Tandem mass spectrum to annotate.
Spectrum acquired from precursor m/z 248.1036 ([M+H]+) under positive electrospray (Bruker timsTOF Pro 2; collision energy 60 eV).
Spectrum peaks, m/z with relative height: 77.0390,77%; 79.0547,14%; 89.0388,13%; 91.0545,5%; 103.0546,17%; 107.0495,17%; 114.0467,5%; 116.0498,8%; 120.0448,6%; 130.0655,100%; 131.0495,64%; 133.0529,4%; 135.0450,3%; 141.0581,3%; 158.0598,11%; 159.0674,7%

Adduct [M+H]+ -> M = 248.1036 - 1.0073 = 247.0963 Da
Got 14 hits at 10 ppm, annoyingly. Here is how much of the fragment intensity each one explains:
C12H13N3O3 +2.6 ppm, 100%
C7H14ClN7O +6.0 ppm, 55%
C10H10FN7 -7.5 ppm, 74%
best_formula=C12H13N3O3 ppm_error=+2.6 rdbe=8
Main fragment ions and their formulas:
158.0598 C10H8NO+, loss of C2H6N2O2
107.0495 C7H7O+, loss of C5H7N3O2
91.0545 C7H7+, loss of C5H7N3O3
89.0388 C7H5+, loss of C5H9N3O3
79.0547 C6H7+, loss of C6H7N3O3
77.0390 C6H5+, loss of C6H9N3O3; phenyl
Our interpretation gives 2-[5-(3-hydroxy-2-methylphenyl)-1,2,4-oxadiazol-3-yl]-N-methylacetamide (C12H13N3O3): CNC(=O)Cc1noc(-c2cccc(O)c2C)n1
